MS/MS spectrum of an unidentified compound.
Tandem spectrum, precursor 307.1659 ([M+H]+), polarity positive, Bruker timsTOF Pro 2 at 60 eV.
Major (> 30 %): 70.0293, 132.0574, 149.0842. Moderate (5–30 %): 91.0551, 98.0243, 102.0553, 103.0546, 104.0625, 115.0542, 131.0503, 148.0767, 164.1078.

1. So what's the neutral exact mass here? 306.1580
2. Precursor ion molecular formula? C16H23N2O4+
3. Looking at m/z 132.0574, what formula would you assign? C9H8O+
4. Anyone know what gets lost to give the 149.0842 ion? C7H12NO3
5. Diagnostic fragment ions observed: 91.0551 = benzyl/tropylium
6. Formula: C16H22N2O4
7. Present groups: amide; methoxy; carbamate; benzene ring
8. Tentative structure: CCOC(=O)NCCC(=O)Nc1c(OC)ccc2c1CCC2
9. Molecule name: ethyl N-{2-[(5-methoxy-2,3-dihydro-1H-inden-4-yl)carbamoyl]ethyl}carbamate
